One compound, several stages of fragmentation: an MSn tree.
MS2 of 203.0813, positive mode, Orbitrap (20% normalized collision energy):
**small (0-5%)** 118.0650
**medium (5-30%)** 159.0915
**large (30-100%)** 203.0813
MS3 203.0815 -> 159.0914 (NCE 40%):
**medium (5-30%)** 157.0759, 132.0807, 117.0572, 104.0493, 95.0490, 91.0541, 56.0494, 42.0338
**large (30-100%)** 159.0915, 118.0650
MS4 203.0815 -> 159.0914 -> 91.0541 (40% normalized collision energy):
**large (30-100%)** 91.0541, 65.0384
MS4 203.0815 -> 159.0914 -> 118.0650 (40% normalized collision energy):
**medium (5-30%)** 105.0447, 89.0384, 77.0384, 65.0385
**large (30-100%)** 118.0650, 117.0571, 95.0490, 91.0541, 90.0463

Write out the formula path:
C11H11N2O2+ -(CO2)-> C10H11N2+ -(C2H3N)-> C8H8N+
ADDUCT	[M+H]+
FORMULA	C11H10N2O2
SMILES	Cn1nc(-c2ccccc2)cc1C(=O)O
NAME	1-methyl-3-phenyl-1H-pyrazole-5-carboxylic acid
